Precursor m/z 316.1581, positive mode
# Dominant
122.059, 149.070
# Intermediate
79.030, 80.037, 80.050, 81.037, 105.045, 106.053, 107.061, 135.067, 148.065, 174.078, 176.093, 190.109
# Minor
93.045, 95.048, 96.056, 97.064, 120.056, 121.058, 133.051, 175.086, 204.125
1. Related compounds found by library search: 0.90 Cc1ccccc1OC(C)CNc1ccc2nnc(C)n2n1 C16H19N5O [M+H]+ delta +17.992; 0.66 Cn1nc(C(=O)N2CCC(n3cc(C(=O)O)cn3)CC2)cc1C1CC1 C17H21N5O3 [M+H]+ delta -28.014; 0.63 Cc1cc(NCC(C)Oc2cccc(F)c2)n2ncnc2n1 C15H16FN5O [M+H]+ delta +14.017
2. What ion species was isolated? [M+H]+
3. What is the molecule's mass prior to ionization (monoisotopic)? 315.1495
4. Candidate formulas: C16H18FN5O (+4.1 ppm), C12H24ClF2N3O2 (-5.4 ppm), C11H18F5N5 (+8.2 ppm), C15H22FNO5 (+8.3 ppm), C11H27ClN3O3P (+9.4 ppm); 32 CHNOPSFCl formulas within 10 ppm
5. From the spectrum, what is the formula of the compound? C16H18FN5O
6. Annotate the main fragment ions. 190.109 C9H12N5+; 176.093 C8H10N5+; 135.067 C6H7N4+
7. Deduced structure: CCC(CNc1ccc2nnc(C)n2n1)Oc1ccccc1F
8. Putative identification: N-[2-(2-fluorophenoxy)butyl]-3-methyl-[1,2,4]triazolo[4,3-b]pyridazin-6-amine
9. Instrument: Bruker timsTOF Pro 2
10. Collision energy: 60 eV
